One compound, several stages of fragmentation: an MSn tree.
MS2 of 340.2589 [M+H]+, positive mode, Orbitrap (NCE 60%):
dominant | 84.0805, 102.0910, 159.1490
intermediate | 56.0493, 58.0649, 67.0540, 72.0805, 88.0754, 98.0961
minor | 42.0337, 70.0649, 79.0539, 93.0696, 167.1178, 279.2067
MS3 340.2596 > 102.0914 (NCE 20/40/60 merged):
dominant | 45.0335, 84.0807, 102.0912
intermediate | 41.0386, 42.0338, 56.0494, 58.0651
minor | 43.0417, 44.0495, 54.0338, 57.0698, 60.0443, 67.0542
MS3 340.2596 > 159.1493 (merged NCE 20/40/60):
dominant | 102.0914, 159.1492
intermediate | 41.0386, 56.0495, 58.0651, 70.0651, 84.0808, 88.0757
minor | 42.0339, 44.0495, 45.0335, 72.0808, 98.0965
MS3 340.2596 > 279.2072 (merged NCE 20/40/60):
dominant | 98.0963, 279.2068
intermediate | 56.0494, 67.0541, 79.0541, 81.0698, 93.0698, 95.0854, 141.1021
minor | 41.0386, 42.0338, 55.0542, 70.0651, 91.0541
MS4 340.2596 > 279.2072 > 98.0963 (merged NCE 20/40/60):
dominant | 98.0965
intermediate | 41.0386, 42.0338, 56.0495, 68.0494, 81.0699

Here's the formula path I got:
C18H34N3O3+ -(C13H22N2O2)-> C5H12NO+
C18H34N3O3+ -(C10H15NO2)-> C8H19N2O+
C18H34N3O3+ -(C2H7NO)-> C16H27N2O2+ -(C10H15NO2)-> C6H12N+
Q: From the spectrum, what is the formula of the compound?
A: C18H33N3O3
Q: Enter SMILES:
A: CC1CN(C(=O)NCC2CCOC3(CCC3)C2)CC(C)N1CCO
